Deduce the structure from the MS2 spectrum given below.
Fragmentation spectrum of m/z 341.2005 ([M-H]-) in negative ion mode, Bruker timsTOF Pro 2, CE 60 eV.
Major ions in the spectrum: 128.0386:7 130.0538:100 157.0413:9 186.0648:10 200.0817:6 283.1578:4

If [M-H]- is correct, the neutral compound is 341.2005 + 1.0073 = 342.2078 Da.
Even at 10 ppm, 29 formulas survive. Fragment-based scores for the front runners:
C14H24F2N8 -4.2 ppm, 85%
C19H26N4O2 +6.4 ppm, 93%
C21H27FN2O -8.7 ppm, 85%
C14H27ClN8 +8.9 ppm, 83%
We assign C19H26N4O2, which fits the MS/MS peaks best (+6.4 ppm; RDBE = 9).
Annotated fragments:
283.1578 C16H19N4O-, loss of C3H6O
200.0817 C11H10N3O-, loss of C8H15NO
157.0413 C9H5N2O-, loss of C10H20N2O
130.0538 C8H6N2-, loss of C11H19N2O2
Note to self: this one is CC1CN(C2CCOCC2)CCN1C(=O)Cc1ccc2cn[nH]c2c1, C19H26N4O2.
Note: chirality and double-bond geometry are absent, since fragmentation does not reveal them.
